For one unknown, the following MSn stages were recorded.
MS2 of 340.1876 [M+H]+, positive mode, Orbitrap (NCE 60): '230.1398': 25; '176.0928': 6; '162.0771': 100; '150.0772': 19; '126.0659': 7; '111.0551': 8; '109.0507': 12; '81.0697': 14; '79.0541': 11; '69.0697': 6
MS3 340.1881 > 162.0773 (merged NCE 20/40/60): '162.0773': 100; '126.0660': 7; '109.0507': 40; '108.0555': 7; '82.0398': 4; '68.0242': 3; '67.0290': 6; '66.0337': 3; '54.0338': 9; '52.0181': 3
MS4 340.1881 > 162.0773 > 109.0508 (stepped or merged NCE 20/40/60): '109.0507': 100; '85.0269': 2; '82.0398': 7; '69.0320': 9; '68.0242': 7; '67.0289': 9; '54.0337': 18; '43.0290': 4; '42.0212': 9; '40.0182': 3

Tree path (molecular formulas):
C17H22N7O+ -(C10H14N2O)-> C7H8N5+ -(C3H3N)-> C4H5N4+
1. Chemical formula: C17H21N7O
2. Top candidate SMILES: c1(OCC2CCN(c3cc(C)nc4ncnn34)CC2)cc(C)ncn1
